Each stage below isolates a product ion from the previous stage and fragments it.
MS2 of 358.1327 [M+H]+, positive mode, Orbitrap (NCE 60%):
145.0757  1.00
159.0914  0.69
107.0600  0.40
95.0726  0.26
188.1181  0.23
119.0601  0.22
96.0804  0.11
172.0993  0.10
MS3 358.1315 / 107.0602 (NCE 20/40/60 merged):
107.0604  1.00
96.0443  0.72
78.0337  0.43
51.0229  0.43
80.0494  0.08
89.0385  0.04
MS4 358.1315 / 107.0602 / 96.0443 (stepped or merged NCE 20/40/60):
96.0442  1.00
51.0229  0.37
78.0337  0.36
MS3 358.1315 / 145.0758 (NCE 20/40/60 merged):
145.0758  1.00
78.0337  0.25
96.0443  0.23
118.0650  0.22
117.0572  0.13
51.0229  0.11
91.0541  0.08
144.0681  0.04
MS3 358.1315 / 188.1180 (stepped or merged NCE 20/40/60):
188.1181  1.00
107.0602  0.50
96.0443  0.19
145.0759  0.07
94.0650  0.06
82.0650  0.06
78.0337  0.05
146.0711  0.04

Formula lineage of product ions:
C19H21ClN3O2+, minus C13H14ClNO2 gives C6H7N2+
C19H21ClN3O2+, minus C10H12ClNO2 gives C9H9N2+
C19H21ClN3O2+, minus C8H7ClO2 gives C11H14N3+
1. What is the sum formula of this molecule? C19H20ClN3O2
2. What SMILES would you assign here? O=C(COc1ccc(Cl)cc1)N1CCC2CN(c3ccccn3)CC21
